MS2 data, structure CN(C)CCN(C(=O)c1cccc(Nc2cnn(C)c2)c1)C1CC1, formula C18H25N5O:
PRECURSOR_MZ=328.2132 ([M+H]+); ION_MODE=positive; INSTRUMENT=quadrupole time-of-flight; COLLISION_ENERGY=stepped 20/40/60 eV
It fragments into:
128.0502|2.3% <C9H6N+> / 145.0771|2.1% <C9H9N2+> /
147.0687|7.5% / 155.0613|5.4% <C10H7N2+> /
157.0662|3.6% <C11H9O+> / 170.0723|2.3% <C10H8N3+> /
171.0797|2.6% <C12H11O+> / 172.0874|6.3% <C10H10N3+> /
197.0836|2.2% <C11H9N4+> / 199.0870|2.9% <C12H11N2O+> /
200.0834|6.3% <C11H10N3O+> / 214.0980|3.4% <C12H12N3O+> /
241.1090|16.2% <C13H13N4O+> / 242.1166|23.4% <C13H14N4O+> /
283.1564|100.0% <C16H19N4O+> / 328.2132|7.3% <C18H26N5O+>
Ion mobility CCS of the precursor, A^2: 184.6
